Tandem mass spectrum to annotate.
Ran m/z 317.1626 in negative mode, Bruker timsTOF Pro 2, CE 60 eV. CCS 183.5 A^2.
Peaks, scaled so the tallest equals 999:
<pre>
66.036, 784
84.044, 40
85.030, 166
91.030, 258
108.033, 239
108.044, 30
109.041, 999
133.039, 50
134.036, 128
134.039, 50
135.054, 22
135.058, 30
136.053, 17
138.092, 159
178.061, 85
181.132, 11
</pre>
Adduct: [M-H]-
Formula: C16H22N4O3
Smiles: CC1(C)CN(C(=O)C2CC2)CCN1C(=O)c1cc(C(N)=O)c[nH]1
Name: 5-(4-cyclopropanecarbonyl-2,2-dimethylpiperazine-1-carbonyl)-1H-pyrrole-3-carboxamide
